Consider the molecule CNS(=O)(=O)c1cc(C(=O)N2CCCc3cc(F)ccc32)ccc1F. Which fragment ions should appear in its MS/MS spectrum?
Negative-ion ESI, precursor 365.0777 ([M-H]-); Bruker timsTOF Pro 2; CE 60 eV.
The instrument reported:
265.0770(53)
252.0832(72) "C16H11FNO-"
150.0733(38)
148.0563(39) "C9H7FN-"
146.0421(100)
126.0352(69)
116.0139(18) "C7H2NO-"
104.0502(9) "C7H6N-"
CCS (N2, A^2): 183.3
